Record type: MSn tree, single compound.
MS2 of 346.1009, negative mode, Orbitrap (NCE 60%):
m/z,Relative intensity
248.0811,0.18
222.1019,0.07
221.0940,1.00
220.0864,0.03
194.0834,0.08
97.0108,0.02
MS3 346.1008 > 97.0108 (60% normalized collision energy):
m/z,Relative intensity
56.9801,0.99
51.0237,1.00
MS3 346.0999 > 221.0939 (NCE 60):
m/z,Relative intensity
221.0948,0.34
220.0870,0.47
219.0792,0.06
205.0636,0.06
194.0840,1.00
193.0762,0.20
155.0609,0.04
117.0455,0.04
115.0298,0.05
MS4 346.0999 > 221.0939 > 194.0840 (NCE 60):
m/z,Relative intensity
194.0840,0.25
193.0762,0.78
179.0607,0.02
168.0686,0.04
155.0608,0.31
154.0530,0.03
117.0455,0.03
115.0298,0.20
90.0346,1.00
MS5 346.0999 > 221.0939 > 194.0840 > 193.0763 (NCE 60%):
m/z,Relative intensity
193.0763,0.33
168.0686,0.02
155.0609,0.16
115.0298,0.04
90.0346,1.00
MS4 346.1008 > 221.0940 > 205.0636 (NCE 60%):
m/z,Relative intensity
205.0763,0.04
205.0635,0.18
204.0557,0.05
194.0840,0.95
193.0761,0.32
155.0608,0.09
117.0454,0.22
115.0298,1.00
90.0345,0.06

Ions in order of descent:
C20H16N3OS- -(C15H11N3O)-> C5H5S-
adduct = [M-H]-
formula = C20H17N3OS
smiles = Cc1ccc2nc(-c3ccc(NC(=O)Cc4cccs4)cc3)[nH]c2c1
